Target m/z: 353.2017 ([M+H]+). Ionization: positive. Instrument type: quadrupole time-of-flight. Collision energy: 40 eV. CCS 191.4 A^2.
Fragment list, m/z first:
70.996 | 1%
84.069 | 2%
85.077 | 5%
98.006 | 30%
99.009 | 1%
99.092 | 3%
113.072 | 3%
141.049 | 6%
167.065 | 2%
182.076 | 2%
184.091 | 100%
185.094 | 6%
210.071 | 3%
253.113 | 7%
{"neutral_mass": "352.1933", "precursor_ion": "C17H29N4O2S+", "formula": "C17H28N4O2S", "groups": "tertiary amine; urea; piperazine; thiazole", "smiles": "O=C(NCCOC1CCCCC1)N1CCN(Cc2cscn2)CC1"}
